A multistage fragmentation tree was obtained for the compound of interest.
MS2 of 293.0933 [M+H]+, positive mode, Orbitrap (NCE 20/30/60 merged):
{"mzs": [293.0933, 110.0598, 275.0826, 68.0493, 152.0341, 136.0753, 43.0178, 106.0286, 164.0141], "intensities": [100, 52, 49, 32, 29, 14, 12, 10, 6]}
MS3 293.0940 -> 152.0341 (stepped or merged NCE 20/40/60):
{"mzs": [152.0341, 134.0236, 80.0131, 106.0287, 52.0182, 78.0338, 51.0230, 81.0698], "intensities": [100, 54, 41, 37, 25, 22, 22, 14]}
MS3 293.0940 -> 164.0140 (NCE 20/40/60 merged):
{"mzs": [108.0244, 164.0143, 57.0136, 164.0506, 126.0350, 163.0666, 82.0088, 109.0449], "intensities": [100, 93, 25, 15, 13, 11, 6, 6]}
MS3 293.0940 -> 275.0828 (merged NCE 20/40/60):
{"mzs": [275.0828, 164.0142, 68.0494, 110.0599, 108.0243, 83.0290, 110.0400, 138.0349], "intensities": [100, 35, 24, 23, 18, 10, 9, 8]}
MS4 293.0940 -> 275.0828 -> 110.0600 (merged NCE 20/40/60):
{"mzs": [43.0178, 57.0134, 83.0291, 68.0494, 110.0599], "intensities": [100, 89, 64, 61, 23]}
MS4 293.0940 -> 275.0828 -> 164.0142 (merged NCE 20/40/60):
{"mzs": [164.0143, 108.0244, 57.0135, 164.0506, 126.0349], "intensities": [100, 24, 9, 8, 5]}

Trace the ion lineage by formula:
C14H14FN2O4+ -(C6H11NO2)-> C8H3FNO2+
C14H14FN2O4+ -(H2O)-> C14H12FN2O3+ -(C8H4FNO2)-> C6H8NO+
C14H14FN2O4+ -(H2O)-> C14H12FN2O3+ -(C6H9NO)-> C8H3FNO2+
Formula	C14H13FN2O4
Smiles	Cc1noc(C)c1CC(=O)Nc1ccc(F)c(C(=O)O)c1
